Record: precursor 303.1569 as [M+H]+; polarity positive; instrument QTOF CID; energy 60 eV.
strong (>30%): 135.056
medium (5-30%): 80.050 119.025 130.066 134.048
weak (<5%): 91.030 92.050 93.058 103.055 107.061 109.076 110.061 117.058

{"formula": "C14H18N6O2", "smiles": "COC1CN(C(=O)Nc2ccnc(C)c2)CC1c1c[nH]nn1"}
